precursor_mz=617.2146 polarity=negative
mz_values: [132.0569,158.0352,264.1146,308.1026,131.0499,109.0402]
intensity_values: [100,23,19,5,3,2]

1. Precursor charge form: [2M-H]-
2. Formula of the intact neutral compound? C17H15N3O3
3. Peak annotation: 264.1146 C16H14N3O-; 158.0352 C8H4N3O-; 132.0569 C7H6N3-
4. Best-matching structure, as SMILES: O=C(CCc1ccccc1C(=O)O)Nc1nc2ccccc2[nH]1
5. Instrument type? Bruker timsTOF Pro 2
6. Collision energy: 60 eV
7. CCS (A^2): 241.2
